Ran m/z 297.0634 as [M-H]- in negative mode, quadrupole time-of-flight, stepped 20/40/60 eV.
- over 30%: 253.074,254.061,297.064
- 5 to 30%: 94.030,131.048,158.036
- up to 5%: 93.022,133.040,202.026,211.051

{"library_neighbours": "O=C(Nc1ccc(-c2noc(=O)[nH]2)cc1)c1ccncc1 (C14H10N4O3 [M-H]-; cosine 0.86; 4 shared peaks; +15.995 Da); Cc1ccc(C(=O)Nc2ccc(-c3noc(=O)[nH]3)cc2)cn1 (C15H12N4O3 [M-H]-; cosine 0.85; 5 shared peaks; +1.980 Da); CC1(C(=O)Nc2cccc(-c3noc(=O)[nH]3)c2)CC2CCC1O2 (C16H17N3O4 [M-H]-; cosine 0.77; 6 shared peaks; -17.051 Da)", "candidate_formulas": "C14H10N4O4 (+1.6 ppm), C7H7F5N8 (-2.4 ppm), C11H14ClF3N2O2 (+3.6 ppm), C10H18O8S (-5.2 ppm), C13H21Cl2FS (-6.1 ppm); 49 CHNOPSFCl formulas within 10 ppm", "formula": "C14H10N4O4", "precursor_ion": "C14H9N4O4-", "fragments": "253.074 C13H9N4O2-, 158.036 C8H4N3O-, 94.030 C5H4NO-", "rdbe": "12", "smiles": "n1oc(=O)[nH]c1-c1ccc(NC(=O)c2ccc(O)nc2)cc1"}
